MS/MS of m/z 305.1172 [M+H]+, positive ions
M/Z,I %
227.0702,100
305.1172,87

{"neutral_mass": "304.1099", "candidate_formulas": "C20H16O3 (-0.1 ppm), C7H15F3N6O4 (-2.5 ppm), C14H22Cl2N2O (-3.3 ppm); 26 CHNOPSFCl formulas within 5 ppm", "formula": "C20H16O3", "groups": "benzene ring", "smiles": "c12ccccc1-c1c(oc(=O)c(Cc3ccccc3)c1O)CC2", "instrument": "Orbitrap ID-X", "collision_energy": "NCE 20"}
